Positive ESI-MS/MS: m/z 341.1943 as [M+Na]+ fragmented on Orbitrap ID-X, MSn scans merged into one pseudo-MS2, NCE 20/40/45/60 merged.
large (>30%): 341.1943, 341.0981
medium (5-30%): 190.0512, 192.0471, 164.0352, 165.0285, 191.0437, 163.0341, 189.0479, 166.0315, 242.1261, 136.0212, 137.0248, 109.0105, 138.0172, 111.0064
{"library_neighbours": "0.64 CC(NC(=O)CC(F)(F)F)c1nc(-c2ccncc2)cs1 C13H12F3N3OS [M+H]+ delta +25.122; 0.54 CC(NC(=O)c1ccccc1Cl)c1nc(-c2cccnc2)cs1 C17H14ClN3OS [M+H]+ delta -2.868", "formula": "C17H26N4O2", "fragments": "242.1261 C12H17N3NaO+", "smiles": "CC(C)(C)NC(=O)N1CCC(COc2ccc(C3CC3)nn2)C1"}
